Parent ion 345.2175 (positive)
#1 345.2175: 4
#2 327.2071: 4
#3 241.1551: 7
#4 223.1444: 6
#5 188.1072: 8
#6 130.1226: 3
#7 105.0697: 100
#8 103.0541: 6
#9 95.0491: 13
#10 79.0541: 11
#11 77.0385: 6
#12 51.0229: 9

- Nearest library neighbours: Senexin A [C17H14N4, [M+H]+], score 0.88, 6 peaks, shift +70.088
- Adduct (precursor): [M+H]+
- What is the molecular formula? C20H28N2O3
- Is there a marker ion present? 77.0385 = phenyl
- Enter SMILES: Cc1ccc(CN2C(=O)CCC2C(=O)N2CCCC2CC(C)O)cc1
- Instrument: Orbitrap ID-X, MSn scans merged into one pseudo-MS2
- CE: NCE 20/30/40/60 merged
